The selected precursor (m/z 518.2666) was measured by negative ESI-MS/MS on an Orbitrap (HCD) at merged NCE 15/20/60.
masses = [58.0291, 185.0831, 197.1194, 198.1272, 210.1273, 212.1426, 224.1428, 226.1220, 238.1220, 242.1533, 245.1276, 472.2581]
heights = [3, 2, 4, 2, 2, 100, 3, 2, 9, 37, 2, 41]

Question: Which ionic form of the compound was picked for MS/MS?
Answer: [M+HCOO]-
Question: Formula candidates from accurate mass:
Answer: C22H40F4NO3P (+0.4 ppm), C20H37FN7O3P (+0.9 ppm), C29H35N3O3 (+1.2 ppm), C17H39N5O10 (-2.7 ppm), C24H44ClN3S2 (+4.0 ppm); 60 CHNOPSFCl formulas within 5 ppm
Question: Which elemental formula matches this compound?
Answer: C29H35N3O3
Question: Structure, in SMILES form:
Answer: CCc1cccc2c3c([nH]c12)C(CC)(CC(=O)NCC1CC(=O)N(Cc2ccccc2)C1)OCC3
